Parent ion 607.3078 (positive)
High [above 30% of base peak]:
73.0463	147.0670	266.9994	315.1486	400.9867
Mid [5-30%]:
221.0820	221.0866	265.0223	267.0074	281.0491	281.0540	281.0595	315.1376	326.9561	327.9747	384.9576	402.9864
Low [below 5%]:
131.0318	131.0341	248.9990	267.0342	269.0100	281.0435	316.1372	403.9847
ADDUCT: [2M+Na]+
NEUTRAL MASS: 292.1587
FORMULA: C16H21FN2O2
NAME: (2R)-N-[(1S)-1-(3-fluoro-4-methylphenyl)propyl]-6-oxopiperidine-2-carboxamide
SMILES: C1CCC(C(=O)NC(CC)c2ccc(C)c(F)c2)NC1=O
INSTRUMENT: Bruker timsTOF Pro 2
COLLISION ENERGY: 60 eV
CCS: 229.8
